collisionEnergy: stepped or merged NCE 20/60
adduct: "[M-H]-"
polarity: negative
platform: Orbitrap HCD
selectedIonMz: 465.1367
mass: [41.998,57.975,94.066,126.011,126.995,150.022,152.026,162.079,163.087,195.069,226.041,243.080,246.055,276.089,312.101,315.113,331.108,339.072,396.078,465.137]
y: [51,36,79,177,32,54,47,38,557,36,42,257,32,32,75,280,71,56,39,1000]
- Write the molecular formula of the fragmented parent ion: C21H26ClN4O4S-
- Give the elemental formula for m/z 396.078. C17H19ClN3O4S-
- Candidate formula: C21H27ClN4O4S
- Hydrogen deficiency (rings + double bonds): 10
- Functional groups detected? amide, aniline nitrogen, sulfonamide, benzene ring, piperazine, morpholine, aryl chloride
- Elucidated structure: Cc1[nH]c(C(=O)N2CCN(c3cccc(Cl)c3)CC2)c(C)c1S(=O)(=O)N1CCOCC1
- Name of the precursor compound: 4-({5-[4-(3-CHLOROPHENYL)PIPERAZINE-1-CARBONYL]-2,4-DIMETHYL-1H-PYRROL-3-YL}SULFONYL)MORPHOLINE
